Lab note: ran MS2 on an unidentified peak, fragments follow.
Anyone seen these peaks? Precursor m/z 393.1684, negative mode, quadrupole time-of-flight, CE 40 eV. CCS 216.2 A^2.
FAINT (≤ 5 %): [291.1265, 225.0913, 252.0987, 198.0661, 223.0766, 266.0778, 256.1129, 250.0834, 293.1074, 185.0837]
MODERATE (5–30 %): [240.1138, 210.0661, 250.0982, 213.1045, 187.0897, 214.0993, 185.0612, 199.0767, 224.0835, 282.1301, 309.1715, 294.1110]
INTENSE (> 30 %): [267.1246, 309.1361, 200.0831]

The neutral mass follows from [M-H]- as 393.1684 + 1.0073 = 394.1757 Da.
Within 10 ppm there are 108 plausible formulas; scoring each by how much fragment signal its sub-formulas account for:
C11H24FN10O3P +0.6 ppm, 98%
C20H22N6O3 +0.9 ppm, 99%
C17H29ClF2N4S -3.2 ppm, 97%
C14H23N10O2P +3.5 ppm, 97%
With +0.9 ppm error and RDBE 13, C20H22N6O3 fits the fragments better than the alternatives.
Product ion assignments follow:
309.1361 C17H17N4O2-, loss of C3H4N2O
267.1246 C15H15N4O-, loss of C5H6N2O2
250.0982 C15H12N3O-, loss of C5H9N3O2
240.1138 C14H14N3O-, loss of C6H7N3O2
213.1045 C13H13N2O-, loss of C7H8N4O2
210.0661 C12H8N3O-, loss of C8H13N3O2
200.0831 C11H10N3O-, loss of C9H11N3O2
Proposed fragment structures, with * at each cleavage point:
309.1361 *C1(NC(C)=O)CCN(c2ccnc(-c3ccc(OC)cc3)n2)C1
267.1246 *NC1(*)CCN(c2ccnc(-c3ccc(OC)cc3)n2)C1
250.0982 *C1(*)CCN(c2ccnc(-c3ccc(OC)cc3)n2)C1
240.1138 *CCN(C*)c1ccnc(-c2ccc(OC)cc2)n1
Name: N-{1-[2-(4-methoxyphenyl)pyrimidin-4-yl]-3-(3-methyl-1,2,4-oxadiazol-5-yl)pyrrolidin-3-yl}acetamide; Formula: C20H22N6O3; SMILES: COc1ccc(-c2nccc(N3CCC(NC(C)=O)(c4nc(C)no4)C3)n2)cc1
